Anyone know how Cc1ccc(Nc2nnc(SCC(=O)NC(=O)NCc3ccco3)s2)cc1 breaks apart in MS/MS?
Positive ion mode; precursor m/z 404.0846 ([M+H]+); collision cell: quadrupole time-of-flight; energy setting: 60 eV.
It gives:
pico m/z 79.0544, int. 3;
pico m/z 81.0335, int. 26;
pico m/z 85.9695, int. 4;
pico m/z 91.0545, int. 43;
pico m/z 106.0656, int. 25;
pico m/z 118.0653, int. 7;
pico m/z 123.0268, int. 17;
pico m/z 131.0614, int. 6;
pico m/z 132.0690, int. 37;
pico m/z 134.0608, int. 9;
pico m/z 149.0298, int. 10;
pico m/z 150.0381, int. 100;
pico m/z 152.0340, int. 5;
pico m/z 164.0404, int. 3;
pico m/z 165.0484, int. 5;
pico m/z 223.0239, int. 4
CCS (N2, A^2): 199.1
